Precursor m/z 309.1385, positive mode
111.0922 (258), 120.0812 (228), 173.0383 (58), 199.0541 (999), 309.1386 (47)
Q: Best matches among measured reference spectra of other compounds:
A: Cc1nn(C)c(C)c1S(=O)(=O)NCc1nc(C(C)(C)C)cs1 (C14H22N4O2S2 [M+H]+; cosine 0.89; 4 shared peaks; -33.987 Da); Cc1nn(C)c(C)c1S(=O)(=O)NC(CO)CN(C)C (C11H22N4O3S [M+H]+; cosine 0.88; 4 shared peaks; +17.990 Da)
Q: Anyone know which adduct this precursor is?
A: [M+H]+
Q: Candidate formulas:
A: C14H20N4O2S (+1.7 ppm), C16H18F2N2O2 (-7.8 ppm), C17H22FO2P (-9.5 ppm); 33 CHNOPSFCl formulas within 10 ppm
Q: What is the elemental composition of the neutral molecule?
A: C14H20N4O2S
Q: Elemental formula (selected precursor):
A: C14H21N4O2S+
Q: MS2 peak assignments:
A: 199.0541 C8H11N2O2S+, 120.0812 C8H10N+, 111.0922 C6H11N2+
Q: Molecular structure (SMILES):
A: CCC(NS(=O)(=O)c1c(C)nn(C)c1C)c1ccccn1
Q: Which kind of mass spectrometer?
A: Bruker timsTOF Pro 2
Q: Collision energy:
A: 20 eV
Q: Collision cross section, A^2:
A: 169.1
